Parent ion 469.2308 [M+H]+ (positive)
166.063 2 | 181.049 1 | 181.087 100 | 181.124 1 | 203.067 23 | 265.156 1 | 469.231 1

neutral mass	468.2224
formula	C27H30F2N2O3
fragments	203.067 C13H9F2+, 181.087 C10H13O3+
groups	methoxy, tertiary amine, benzene ring, piperazine, aryl fluoride
smiles	COc1ccc(CN2CCN(C(c3ccc(F)cc3)c3ccc(F)cc3)CC2)c(OC)c1OC
name	lomerizine
instrument	Orbitrap ID-X
collision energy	NCE 20%
